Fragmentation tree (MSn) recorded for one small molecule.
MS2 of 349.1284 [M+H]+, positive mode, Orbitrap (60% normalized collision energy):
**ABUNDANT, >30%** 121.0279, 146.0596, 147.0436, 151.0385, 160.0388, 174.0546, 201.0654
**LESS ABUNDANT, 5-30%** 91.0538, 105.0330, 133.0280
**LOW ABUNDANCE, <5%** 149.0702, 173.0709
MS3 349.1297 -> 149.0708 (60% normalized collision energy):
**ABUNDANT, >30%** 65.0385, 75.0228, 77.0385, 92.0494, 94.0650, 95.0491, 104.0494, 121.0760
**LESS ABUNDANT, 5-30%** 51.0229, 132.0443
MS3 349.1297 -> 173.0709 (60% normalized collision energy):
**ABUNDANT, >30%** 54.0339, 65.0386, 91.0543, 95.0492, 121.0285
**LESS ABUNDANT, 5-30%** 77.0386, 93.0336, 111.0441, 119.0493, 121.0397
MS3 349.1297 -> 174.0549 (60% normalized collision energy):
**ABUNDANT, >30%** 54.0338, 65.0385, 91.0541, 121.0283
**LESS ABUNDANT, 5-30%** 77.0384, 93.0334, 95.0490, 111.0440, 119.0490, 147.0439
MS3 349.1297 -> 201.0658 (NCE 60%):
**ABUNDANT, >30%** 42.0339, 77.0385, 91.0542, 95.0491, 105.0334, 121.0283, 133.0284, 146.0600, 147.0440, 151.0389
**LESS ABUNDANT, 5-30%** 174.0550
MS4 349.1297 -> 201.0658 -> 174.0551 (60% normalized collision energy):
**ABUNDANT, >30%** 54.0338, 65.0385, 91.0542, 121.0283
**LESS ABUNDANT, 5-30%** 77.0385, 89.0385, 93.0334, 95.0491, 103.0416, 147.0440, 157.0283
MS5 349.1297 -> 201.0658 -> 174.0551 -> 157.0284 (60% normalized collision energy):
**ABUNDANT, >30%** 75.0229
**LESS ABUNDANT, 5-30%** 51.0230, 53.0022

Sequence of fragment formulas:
C19H17N4O3+ -(C11H8N2O2)-> C8H9N2O+
C19H17N4O3+ -(C9H8N2O2)-> C10H9N2O+
C19H17N4O3+ -(C8H8N2O)-> C11H9N2O2+ -(CHN)-> C10H8NO2+ -(H3N)-> C10H5O2+
Question: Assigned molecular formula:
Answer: C19H16N4O3
Question: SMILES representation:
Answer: c1cccc(C(=O)Nc2ccc3c(c2)CC(=O)N3)c1Oc1cnn(C)c1
